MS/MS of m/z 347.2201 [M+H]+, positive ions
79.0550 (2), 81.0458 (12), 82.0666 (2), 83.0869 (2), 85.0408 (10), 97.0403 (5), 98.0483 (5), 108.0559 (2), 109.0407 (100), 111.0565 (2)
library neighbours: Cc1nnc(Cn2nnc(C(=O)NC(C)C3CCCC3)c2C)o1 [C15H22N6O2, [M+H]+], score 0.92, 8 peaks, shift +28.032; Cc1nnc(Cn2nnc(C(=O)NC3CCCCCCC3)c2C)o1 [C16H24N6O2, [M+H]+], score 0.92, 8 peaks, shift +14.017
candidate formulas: C22H31FS (-0.7 ppm), C17H26N6O2 (+3.2 ppm), C12H26F4N6O (+6.9 ppm); 27 CHNOPSFCl formulas within 10 ppm
formula: C17H26N6O2
fragments: 109.0407 C5H5N2O+, 97.0403 C4H5N2O+, 85.0408 C3H5N2O+, 81.0458 C4H5N2+
smiles: C(c1nnc(C)o1)n1nnc(C(=O)NCC2(CC(C)C)CCC2)c1C
instrument: Bruker timsTOF Pro 2
collision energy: 60 eV
